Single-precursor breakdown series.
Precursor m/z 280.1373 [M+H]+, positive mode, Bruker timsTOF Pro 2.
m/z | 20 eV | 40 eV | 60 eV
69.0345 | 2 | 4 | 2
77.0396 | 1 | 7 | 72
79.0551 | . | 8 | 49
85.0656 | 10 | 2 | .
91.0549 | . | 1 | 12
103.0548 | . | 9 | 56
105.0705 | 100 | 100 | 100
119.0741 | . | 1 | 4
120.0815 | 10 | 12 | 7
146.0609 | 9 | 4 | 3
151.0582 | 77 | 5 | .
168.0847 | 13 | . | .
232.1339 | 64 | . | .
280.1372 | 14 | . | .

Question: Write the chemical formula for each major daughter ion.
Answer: 232.1339 C14H18NO2+; 168.0847 C9H14NS+; 151.0582 C9H11S+; 120.0815 C8H10N+; 105.0705 C8H9+; 103.0548 C8H7+; 91.0549 C7H7+; 79.0551 C6H7+
Question: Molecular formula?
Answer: C15H21NO2S
Question: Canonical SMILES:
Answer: S(C)Cc1cccc(CNC(=O)C2CCOC2C)c1
Question: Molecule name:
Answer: 2-methyl-N-({3-[(methylsulfanyl)methyl]phenyl}methyl)oxolane-3-carboxamide
